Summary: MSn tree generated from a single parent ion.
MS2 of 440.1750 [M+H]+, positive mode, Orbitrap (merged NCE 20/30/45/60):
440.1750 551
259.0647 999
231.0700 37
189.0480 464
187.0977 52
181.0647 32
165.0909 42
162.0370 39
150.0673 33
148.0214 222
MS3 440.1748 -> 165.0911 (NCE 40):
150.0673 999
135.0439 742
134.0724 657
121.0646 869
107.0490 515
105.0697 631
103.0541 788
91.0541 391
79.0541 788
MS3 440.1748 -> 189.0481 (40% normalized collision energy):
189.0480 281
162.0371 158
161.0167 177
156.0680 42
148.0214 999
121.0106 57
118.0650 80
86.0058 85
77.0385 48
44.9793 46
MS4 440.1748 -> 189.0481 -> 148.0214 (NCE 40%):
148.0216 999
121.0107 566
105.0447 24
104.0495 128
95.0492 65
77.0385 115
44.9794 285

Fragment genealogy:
C22H26N5O3S+ -(C12H13N5OS)-> C10H13O2+
Q: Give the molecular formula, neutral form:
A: C22H25N5O3S
Q: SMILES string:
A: COc1ccc(CCNC(=O)CSc2nnc3n2CCN3c2ccccc2)cc1OC
